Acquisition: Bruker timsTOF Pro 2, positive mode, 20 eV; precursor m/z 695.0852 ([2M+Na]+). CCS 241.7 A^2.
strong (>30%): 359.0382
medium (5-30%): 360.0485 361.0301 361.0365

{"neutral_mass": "336.0489", "formula": "C13H12ClF3N2O3", "precursor_ion": "C26H24Cl2F6N4NaO6+"}
